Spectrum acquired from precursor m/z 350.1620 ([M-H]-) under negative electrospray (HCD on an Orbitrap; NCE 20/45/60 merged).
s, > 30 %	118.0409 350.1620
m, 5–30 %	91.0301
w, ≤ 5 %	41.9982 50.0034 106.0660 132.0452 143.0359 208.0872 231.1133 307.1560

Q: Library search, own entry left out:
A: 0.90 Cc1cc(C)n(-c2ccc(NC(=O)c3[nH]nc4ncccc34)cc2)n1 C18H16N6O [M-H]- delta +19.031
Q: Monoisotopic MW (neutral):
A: 351.1695
Q: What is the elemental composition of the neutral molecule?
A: C19H21N5O2
Q: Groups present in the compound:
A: amide, benzene ring, pyridine, pyrazole
Q: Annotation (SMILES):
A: N(C(=O)c1ccc2[nH]ncc2n1)c1ccc(C(=O)NCC(C)C)cc1C
